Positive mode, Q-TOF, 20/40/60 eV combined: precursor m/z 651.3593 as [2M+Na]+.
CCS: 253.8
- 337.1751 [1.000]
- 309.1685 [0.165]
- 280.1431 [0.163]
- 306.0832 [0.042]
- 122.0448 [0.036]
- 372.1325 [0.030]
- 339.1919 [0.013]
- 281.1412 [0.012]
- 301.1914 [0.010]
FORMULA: C16H22N6O
PRECURSOR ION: C32H44N12NaO2+
SMILES: c1(C)cccc(C)c1C1CCCN1C(=O)NCc1nnn(C)n1
